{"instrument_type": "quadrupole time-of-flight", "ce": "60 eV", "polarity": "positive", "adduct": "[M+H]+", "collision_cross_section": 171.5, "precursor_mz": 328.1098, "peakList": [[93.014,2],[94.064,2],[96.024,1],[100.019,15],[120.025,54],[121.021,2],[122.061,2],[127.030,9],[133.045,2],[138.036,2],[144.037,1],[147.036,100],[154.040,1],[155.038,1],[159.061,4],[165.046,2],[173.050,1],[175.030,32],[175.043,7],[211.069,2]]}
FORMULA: C17H14FN3O3
SMILES: C1COC(c2ccco2)CN1C(=O)c1cc2nccnc2cc1F
